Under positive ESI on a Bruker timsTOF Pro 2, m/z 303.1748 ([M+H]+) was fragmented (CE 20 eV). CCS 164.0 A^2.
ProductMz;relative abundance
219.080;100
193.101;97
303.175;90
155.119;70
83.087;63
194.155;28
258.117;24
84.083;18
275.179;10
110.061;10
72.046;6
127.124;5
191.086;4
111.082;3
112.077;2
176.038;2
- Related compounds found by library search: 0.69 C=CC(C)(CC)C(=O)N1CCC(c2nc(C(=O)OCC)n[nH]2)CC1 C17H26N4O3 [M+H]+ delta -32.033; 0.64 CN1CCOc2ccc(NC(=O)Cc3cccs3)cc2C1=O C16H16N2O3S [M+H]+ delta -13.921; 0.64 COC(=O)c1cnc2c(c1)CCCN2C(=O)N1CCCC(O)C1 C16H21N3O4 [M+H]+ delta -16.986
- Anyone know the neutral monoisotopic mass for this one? 302.1664
- Neutral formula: C14H26N2O3S
- Exercise: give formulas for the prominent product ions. 219.080 C8H15N2O3S+, 193.101 C7H17N2O2S+, 83.087 C6H11+
- Any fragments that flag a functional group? 84.083 = tetrahydropyridinium (piperidine type)
- In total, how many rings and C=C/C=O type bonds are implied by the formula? 3
- Give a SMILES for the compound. C=C(C)C(C)(C)C(=O)N1CCCC(S(=O)(=O)N(C)C)C1
- Name: N,N-dimethyl-1-(2,2,3-trimethylbut-3-enoyl)piperidine-3-sulfonamide
